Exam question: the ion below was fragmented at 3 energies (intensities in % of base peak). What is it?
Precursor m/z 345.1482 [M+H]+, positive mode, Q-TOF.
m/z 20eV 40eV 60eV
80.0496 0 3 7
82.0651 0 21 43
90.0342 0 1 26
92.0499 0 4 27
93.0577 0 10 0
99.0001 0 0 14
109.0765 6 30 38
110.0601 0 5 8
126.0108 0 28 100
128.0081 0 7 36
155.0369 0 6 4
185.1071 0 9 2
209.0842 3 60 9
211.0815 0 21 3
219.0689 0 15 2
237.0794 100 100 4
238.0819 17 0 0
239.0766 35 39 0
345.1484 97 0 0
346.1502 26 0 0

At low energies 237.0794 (C12H14ClN2O+) dominates the spectrum; 126.0108 (C6H5ClN+) does so at high energies.
What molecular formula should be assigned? C18H21ClN4O
Compound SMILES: Cc1ccnc(NC(=O)C2CCN(Cc3ccncc3Cl)CC2)c1
